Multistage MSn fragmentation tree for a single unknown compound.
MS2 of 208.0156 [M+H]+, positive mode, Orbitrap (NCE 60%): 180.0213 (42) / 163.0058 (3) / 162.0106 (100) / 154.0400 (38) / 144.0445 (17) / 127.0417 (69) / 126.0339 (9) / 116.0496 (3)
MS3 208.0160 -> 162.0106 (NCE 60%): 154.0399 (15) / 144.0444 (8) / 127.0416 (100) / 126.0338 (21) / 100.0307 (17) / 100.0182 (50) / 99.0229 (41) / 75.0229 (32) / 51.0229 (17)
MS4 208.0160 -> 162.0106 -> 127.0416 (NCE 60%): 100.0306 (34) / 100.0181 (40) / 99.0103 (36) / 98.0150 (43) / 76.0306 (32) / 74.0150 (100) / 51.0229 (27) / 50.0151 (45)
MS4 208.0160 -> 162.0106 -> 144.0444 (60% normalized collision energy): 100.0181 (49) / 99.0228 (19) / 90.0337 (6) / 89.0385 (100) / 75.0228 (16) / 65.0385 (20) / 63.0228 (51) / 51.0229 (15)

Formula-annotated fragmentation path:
C10H7ClNO2+ -(CH2O2)-> C9H5ClN+ -(Cl)-> C9H5N+
formula	C10H6ClNO2
smiles	O=C(O)c1nc2ccccc2cc1Cl
name	3-chloroquinoline-2-carboxylic acid
